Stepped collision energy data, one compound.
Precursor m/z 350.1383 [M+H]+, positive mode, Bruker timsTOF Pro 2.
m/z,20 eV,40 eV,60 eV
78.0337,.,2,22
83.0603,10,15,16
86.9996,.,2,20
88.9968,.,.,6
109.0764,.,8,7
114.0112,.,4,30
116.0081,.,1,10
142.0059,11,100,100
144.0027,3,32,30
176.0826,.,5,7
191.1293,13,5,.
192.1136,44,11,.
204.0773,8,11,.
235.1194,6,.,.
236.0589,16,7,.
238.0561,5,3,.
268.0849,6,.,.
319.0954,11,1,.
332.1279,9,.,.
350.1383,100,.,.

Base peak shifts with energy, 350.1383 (C16H21ClN5O2+) first, then 142.0059 (C6H5ClNO+) at the top of the ramp.
What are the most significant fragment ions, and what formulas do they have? 319.0954 C15H16ClN4O2+, 236.0589 C11H11ClN3O+, 204.0773 C10H10N3O2+, 192.1136 C10H14N3O+, 191.1293 C10H15N4+, 142.0059 C6H5ClNO+, 114.0112 C5H5ClN+, 83.0603 C4H7N2+
What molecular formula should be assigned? C16H20ClN5O2
Top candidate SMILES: CN1C(=O)CCC(NC(=O)c2cc(Cl)cn2C)C1c1nccn1C
